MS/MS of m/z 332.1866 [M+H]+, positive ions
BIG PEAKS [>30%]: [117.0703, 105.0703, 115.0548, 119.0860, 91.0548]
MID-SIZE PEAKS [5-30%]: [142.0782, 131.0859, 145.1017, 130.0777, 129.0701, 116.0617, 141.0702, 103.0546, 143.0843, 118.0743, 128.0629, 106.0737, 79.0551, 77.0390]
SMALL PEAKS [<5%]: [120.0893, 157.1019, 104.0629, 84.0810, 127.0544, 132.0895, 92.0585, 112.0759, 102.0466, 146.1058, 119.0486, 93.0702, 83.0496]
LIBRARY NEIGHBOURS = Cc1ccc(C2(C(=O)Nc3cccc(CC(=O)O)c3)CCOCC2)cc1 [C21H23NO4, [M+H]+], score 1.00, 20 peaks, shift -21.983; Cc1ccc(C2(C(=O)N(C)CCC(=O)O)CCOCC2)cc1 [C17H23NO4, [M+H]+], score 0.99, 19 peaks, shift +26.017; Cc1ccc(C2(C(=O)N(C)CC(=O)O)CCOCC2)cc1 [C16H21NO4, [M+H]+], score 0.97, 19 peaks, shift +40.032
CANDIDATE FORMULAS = C14H28F3NO2S (+0.1 ppm), C19H25NO4 (+2.9 ppm), C14H25F4NO3 (+6.8 ppm); 26 CHNOPSFCl formulas within 10 ppm
FORMULA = C19H25NO4
PRECURSOR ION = C19H26NO4+
FRAGMENTS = 117.0703 C9H9+, 115.0548 C9H7+, 105.0703 C8H9+
GROUPS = carboxylic acid; amide; benzene ring; piperidine
NAME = 1-[4-(4-methylphenyl)oxane-4-carbonyl]piperidine-4-carboxylic acid
SMILES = Cc1ccc(C2(C(=O)N3CCC(C(=O)O)CC3)CCOCC2)cc1
INSTRUMENT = Bruker timsTOF Pro 2
COLLISION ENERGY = 60 eV
CCS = 174.0
